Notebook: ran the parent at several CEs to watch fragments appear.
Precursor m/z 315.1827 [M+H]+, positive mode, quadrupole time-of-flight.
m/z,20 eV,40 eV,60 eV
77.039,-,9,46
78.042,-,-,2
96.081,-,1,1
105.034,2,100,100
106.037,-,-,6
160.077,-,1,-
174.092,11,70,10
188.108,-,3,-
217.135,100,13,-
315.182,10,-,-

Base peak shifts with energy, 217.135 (C13H17N2O+) first, then 105.034 (C7H5O+) at the top of the ramp.
Question: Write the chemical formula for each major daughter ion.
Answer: 217.135 C13H17N2O+; 174.092 C11H12NO+; 105.034 C7H5O+; 77.039 C6H5+
Question: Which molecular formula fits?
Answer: C17H22N4O2
Question: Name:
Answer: N-{1-[(5-ethyl-1,3,4-oxadiazol-2-yl)methyl]piperidin-4-yl}benzamide
Question: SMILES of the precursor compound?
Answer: CCc1nnc(CN2CCC(NC(=O)c3ccccc3)CC2)o1
